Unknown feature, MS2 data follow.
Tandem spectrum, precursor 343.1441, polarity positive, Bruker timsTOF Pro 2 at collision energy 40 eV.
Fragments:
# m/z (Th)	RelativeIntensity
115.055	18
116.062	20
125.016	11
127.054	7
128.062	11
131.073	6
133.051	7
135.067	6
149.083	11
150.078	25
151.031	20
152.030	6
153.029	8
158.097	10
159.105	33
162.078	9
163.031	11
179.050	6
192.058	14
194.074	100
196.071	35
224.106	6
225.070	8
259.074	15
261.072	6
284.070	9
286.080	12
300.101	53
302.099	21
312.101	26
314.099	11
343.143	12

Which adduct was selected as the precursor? [M+H]+. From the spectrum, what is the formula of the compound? C17H19ClN6. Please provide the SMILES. CN1CCC(Nc2ncnc3c2cnn3C)C1c1ccc(Cl)cc1. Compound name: 2-(4-chlorophenyl)-1-methyl-N-{1-methyl-1H-pyrazolo[3,4-d]pyrimidin-4-yl}pyrrolidin-3-amine.
